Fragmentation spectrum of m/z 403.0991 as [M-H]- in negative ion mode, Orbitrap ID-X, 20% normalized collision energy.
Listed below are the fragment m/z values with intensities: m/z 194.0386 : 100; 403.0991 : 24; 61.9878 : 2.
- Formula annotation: C19H21ClN4O2S
- SMILES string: O=C(CCCSc1ccc(NC(=O)C2CC2)nn1)NCc1ccccc1Cl
